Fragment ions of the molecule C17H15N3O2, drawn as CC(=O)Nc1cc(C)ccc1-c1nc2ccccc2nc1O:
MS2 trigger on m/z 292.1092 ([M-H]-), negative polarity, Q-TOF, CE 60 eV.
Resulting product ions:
Major (>30%) | 231.080 / 232.087
Moderate (5-30%) | 217.064 / 222.104
Minor (<5%) | 115.031 / 248.083
